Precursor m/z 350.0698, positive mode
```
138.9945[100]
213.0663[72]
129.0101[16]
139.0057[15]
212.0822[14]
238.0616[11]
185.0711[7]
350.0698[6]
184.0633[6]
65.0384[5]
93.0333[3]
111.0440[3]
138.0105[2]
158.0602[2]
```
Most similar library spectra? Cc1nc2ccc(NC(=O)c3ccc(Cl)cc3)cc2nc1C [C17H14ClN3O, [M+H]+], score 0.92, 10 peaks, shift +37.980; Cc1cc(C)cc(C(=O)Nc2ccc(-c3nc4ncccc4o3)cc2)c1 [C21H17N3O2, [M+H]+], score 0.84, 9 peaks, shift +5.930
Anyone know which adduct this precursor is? [M+H]+
Which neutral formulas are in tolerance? C14H15ClF3N3S (-0.6 ppm), C14H9F2N5O4 (+0.8 ppm), C19H12ClN3O2 (+2.1 ppm), C9H9F6N5O3 (+4.5 ppm), C9H18ClF2N5OS2 (+4.5 ppm); 48 CHNOPSFCl formulas within 5 ppm
Neutral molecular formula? C19H12ClN3O2
Top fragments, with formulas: 238.0616 C13H8N3O2+; 212.0822 C12H10N3O+; 138.9945 C7H4ClO+
Write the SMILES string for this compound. Clc1cccc(C(=O)Nc2cncc(-c3nc4ccccc4o3)c2)c1
Instrument: Orbitrap ID-X
Energy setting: NCE 60%
